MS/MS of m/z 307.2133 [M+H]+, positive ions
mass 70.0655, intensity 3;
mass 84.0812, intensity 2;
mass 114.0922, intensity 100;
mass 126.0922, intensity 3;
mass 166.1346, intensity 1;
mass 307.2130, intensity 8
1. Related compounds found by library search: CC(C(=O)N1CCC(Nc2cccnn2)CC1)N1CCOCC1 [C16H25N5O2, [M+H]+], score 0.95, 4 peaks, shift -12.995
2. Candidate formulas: C16H26N4O2 (+1.5 ppm), C13H27FN4O3 (-2.3 ppm), C11H27ClN8 (+4.3 ppm), C15H31ClN2O2 (-4.5 ppm), C9H23FN10O (+6.5 ppm); 11 CHNOPSFCl formulas within 10 ppm
3. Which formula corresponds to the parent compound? C16H26N4O2
4. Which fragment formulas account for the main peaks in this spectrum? 114.0922 C6H12NO+, 70.0655 C4H8N+
5. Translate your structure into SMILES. CC(C(=O)N1CCCCC1Cn1cccn1)N1CCOCC1
6. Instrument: Bruker timsTOF Pro 2
7. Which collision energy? 20/40/60 eV combined
8. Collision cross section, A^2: 166.9
